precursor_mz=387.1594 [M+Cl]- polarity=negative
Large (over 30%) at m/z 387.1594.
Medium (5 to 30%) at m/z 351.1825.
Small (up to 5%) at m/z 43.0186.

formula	C20H24N4O2
fragments	351.1825 C20H23N4O2-; 43.0186 C2H3O-
smiles	c1cc(C(=O)NCc2c3c(nn2C)CCCC3)cc(C(=O)NC2CC2)c1
instrument	Orbitrap ID-X
collision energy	20% (normalized)
